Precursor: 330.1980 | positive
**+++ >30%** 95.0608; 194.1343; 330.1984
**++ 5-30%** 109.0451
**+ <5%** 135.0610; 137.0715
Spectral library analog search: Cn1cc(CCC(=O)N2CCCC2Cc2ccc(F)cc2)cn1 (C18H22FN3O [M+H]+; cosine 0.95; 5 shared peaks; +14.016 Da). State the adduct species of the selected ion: [M+H]+. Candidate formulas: C19H24FN3O (+1.2 ppm), C18H29ClFNO (-4.4 ppm), C15H30ClF2NO2 (-7.9 ppm), C12H29FN3O4P (+8.4 ppm), C9H28ClN9S (+9.2 ppm); 24 CHNOPSFCl formulas within 10 ppm. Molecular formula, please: C19H24FN3O. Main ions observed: 194.1343 C12H17FN+; 109.0451 C7H6F+; 95.0608 C5H7N2+. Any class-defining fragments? 109.0451 = fluorobenzyl. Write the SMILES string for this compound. Cn1cc(CCC(=O)N2CCC(Cc3cccc(F)c3)CC2)cn1. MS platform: Bruker timsTOF Pro 2. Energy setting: 20/40/60 eV combined. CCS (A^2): 174.0.
